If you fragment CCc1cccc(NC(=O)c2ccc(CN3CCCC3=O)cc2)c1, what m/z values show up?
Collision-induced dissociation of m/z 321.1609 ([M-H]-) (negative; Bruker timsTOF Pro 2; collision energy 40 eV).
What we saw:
84.0462: 925 [C4H6NO-]
174.0924: 999 [C11H12NO-]
237.1158: 66 [C16H15NO-]
321.1620: 428 [C20H21N2O2-]
Collision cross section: 192.9
